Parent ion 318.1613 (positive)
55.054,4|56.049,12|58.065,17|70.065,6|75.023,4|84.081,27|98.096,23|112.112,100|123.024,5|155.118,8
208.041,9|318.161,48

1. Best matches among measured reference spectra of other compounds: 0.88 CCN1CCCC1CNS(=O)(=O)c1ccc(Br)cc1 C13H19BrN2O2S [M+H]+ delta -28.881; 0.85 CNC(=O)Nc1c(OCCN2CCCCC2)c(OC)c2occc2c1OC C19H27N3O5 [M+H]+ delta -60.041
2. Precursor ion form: [M+H]+
3. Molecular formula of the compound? C17H20FN3O2
4. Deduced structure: CCN1CCCC1CNC(=O)c1cc(-c2ccccc2F)on1
5. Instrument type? Orbitrap ID-X, MSn scans merged into one pseudo-MS2
6. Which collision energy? merged NCE 20/40/45/60
